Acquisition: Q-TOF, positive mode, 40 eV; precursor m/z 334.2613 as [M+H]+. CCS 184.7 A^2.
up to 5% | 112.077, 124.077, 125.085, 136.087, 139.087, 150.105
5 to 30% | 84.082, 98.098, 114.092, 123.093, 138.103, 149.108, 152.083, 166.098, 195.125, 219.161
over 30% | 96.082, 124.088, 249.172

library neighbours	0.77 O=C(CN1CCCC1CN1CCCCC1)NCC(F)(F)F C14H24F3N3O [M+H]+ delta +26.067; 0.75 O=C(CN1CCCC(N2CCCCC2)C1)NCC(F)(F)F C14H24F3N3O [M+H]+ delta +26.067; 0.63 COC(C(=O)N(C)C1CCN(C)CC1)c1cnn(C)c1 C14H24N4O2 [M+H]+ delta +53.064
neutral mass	333.2529
formula	C18H31N5O
neutral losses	C5H11N (piperidine) to 249.172
groups	amide; tertiary amine; piperidine; pyrrolidine; pyrazole
name	2-{2-[(piperidin-1-yl)methyl]pyrrolidin-1-yl}-N-(1,3,5-trimethyl-1H-pyrazol-4-yl)acetamide
smiles	Cc1nn(C)c(C)c1NC(=O)CN1CCCC1CN1CCCCC1
